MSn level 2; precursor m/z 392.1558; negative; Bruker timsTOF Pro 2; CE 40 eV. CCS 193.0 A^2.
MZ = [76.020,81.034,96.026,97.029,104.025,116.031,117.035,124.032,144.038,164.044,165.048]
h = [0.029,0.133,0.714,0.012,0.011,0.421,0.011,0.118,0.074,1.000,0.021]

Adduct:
[M+HCOO]-
Determine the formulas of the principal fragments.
164.044 C5H5F3N3-; 144.038 C5H4F2N3-; 124.032 C5H3FN3-; 116.031 C5H4F2N-; 81.034 C5H5O-
Q: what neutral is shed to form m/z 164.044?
C10H16N2O4
What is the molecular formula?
C14H20F3N5O2
Rings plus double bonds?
6
Enter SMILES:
CC(C)(NC(=O)Nc1ccn(CC(F)(F)F)n1)C(=O)N1CCCC1
Q: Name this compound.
1-[2-methyl-1-oxo-1-(pyrrolidin-1-yl)propan-2-yl]-3-[1-(2,2,2-trifluoroethyl)-1H-pyrazol-3-yl]urea
